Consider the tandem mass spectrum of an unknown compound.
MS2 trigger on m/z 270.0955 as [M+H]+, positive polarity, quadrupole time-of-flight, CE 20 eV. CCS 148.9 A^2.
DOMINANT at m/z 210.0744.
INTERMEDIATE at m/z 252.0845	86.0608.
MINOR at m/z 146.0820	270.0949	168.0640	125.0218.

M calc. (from [M+H]+): 270.0955 - 1.0073 = 269.0882 Da
Accurate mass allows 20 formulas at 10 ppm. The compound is C10H14F3NO4 (+2.7 ppm, 3 rings plus double bonds).
Major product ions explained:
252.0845 C10H13F3NO3+, loss of water (H2O)
210.0744 C8H11F3NO2+, loss of acetic acid (C2H4O2)
146.0820 C6H12NO3+, loss of C4H3F3O
86.0608 C4H8NO+, loss of C6H7F3O3
Substructures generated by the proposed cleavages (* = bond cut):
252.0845 *C(=O)CC1COCCN1C(=O)CCC(F)(F)F
210.0744 *C1COCCN1C(=O)CCC(F)(F)F
146.0820 *N1CCOCC1CC(=O)O
86.0608 *C1COCCN1*
Solution: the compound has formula C10H14F3NO4 and SMILES O=C(O)CC1COCCN1C(=O)CCC(F)(F)F.
